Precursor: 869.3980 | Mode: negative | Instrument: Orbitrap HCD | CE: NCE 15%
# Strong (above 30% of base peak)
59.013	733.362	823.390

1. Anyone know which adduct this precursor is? [M+HCOO]-
2. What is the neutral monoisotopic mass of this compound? 824.3996
3. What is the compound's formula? C46H56N4O10
4. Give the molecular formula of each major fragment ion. 823.390 C46H55N4O10-, 733.362 C43H49N4O7-, 59.013 C2H3O2-
5. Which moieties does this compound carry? ester; alcohol; methoxy; tertiary amine; benzene ring; indole; piperidine
6. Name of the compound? vincristine
7. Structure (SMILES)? CCC1(O)CC2CN(CCc3c([nH]c4ccccc34)C(C(=O)OC)(c3cc4c(cc3OC)N(C=O)C3C(O)(C(=O)OC)C(OC(C)=O)C5(CC)C=CCN6CCC43C65)C2)C1
8. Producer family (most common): Apocynaceae
